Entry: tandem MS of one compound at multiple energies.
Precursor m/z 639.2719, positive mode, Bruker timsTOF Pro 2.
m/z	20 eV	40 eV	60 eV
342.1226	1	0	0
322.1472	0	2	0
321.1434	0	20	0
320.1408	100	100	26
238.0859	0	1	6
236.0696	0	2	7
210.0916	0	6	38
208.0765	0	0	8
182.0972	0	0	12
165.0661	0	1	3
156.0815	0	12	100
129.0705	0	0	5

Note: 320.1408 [C19H18N3O2+] is the top peak at low CE, replaced by 156.0815 [C11H10N+] once the energy is high.
Adduct	[2M+H]+
Fragments	320.1408 C19H18N3O2+, 210.0916 C14H12NO+, 182.0972 C13H12N+, 156.0815 C11H10N+
Formula	C19H17N3O2
Smiles	O=C1CC(c2nc(C3CC3)no2)CN1c1cccc2ccccc12
